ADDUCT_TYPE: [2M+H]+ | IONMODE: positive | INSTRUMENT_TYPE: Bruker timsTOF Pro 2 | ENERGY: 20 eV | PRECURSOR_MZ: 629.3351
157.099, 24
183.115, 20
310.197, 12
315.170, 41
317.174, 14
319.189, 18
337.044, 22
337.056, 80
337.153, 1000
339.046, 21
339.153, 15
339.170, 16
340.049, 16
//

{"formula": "C18H22N2O3", "fragments": "315.170 C18H23N2O3+", "groups": "alcohol, urea, benzene ring, furan", "smiles": "Cc1c(C(C)NC(=O)NC2C=CC(CO)C2)oc2ccccc12"}
